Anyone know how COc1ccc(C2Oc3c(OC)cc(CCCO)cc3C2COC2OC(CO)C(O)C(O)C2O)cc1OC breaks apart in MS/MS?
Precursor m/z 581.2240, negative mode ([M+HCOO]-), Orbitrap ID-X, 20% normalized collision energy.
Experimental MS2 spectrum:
**mid, 5–30 %** 59.0137 73.0294 85.0295 113.0245 159.0301 535.2168
**high, > 30 %** 44.9980 71.0137 101.0244 161.0456 517.2069
